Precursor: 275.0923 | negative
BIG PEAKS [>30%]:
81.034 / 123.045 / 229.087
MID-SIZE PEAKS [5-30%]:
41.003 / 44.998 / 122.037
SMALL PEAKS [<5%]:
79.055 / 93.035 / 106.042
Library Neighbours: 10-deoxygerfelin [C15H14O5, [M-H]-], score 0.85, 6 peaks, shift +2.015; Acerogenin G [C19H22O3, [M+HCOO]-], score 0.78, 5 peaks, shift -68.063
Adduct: [M+HCOO]-
Neutral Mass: 230.0943
Candidate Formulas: C14H14O3 (-0.9 ppm), C9H15ClN4O (+2.9 ppm), C8H15N4O2P (+3.6 ppm), C9H14F4O2 (+4.8 ppm), C9H17F3OS (-4.9 ppm); 9 CHNOPSFCl formulas within 5 ppm
Formula: C14H14O3
Neutral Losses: CH2O2 (formic acid from the adduct) to 229.087
Class: Stilbenes
Np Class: Shikimates and Phenylpropanoids; Stilbenoids; Monomeric stilbenes
Name: Dihydroresveratrol
Smiles: Oc1ccc(CCc2cc(O)cc(O)c2)cc1
Instrument: Orbitrap ID-X, MSn scans merged into one pseudo-MS2
Collision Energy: NCE 15/20/40/60 merged
